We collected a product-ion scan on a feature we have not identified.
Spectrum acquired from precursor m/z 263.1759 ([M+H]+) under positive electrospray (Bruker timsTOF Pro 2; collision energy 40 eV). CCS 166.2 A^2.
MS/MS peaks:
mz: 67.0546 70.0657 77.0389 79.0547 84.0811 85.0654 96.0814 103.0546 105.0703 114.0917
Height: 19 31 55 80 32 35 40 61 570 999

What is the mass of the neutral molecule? 262.1681. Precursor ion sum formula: C15H23N2O2+. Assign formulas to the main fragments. 114.0917 C6H12NO+, 105.0703 C8H9+, 103.0546 C8H7+, 96.0814 C6H10N+, 85.0654 C5H9O+, 84.0811 C5H10N+, 79.0547 C6H7+, 77.0389 C6H5+. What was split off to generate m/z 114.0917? C9H11NO. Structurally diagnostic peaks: 77.0389 = phenyl; 70.0657 = pyrrolinium (proline/pyrrolidine immonium). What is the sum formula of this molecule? C15H22N2O2. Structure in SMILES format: CC(NC(=O)CN1CCCC1CO)c1ccccc1.
